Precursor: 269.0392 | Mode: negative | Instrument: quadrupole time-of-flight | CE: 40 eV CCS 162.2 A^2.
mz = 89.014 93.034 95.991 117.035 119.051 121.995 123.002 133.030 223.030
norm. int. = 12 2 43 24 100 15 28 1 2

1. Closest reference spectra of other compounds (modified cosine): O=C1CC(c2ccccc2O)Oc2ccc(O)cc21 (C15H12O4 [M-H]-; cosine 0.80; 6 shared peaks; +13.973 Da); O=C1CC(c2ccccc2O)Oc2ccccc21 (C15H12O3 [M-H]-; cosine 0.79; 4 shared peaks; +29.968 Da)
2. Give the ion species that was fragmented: [M-H]-
3. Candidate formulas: C14H10N2O2S (+0.7 ppm), C7H10N8S2 (-1.9 ppm), C16H11ClO2 (+6.4 ppm), C10H10N2O7 (-8.6 ppm); 41 CHNOPSFCl formulas within 10 ppm
4. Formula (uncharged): C14H10N2O2S
5. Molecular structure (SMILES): N#Cc1ccsc1NC(=O)C1Cc2ccccc2O1
